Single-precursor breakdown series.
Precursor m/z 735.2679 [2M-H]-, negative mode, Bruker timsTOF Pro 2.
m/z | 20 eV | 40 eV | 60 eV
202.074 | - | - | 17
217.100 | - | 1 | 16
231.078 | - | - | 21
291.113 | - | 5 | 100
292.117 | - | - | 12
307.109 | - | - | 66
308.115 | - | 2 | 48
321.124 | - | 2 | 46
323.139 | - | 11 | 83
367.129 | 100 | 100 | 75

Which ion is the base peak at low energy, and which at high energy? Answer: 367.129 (C20H19N2O5-) and 291.113 (C18H15N2O2-), respectively.
Fragments: 367.129 C20H19N2O5-; 323.139 C19H19N2O3-; 321.124 C19H17N2O3-; 307.109 C18H15N2O3-; 291.113 C18H15N2O2-; 231.078 C12H11N2O3-; 217.100 C12H13N2O2-
Formula: C20H20N2O5
Smiles: COc1ccc(C(=O)N2CCCC2)cc1NC(=O)c1cccc(C(=O)O)c1
